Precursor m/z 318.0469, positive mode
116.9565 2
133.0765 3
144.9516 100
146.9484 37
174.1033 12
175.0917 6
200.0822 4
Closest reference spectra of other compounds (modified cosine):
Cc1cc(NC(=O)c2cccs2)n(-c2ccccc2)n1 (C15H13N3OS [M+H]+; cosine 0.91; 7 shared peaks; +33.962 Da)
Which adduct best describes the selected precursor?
[M+H]+
Neutral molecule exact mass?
317.0390
Neutral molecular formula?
C15H12ClN3OS
Notes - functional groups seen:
amide, benzene ring, thiophene, pyrazole, aryl chloride
What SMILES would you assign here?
Cc1cc(NC(=O)c2sccc2Cl)n(-c2ccccc2)n1
Identified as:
3-chloro-N-(3-methyl-1-phenyl-1H-pyrazol-5-yl)thiophene-2-carboxamide
Which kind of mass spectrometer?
Bruker timsTOF Pro 2
Collision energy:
40 eV
CCS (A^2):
167.7
